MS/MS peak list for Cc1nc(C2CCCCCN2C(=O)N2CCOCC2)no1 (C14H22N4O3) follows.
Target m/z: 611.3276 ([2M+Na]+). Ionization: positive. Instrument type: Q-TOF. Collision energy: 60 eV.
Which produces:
317.159	29
211.145	87
114.055	100
70.029	6
CCS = 244.4
